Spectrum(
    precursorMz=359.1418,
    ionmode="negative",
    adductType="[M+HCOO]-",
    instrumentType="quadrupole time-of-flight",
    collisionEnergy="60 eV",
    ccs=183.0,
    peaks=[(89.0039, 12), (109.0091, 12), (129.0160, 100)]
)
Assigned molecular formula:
C15H20F2N2O3
Calculate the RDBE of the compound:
6
Structure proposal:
O=C(NCCOc1ccc(F)cc1F)NCCC1(O)CCC1
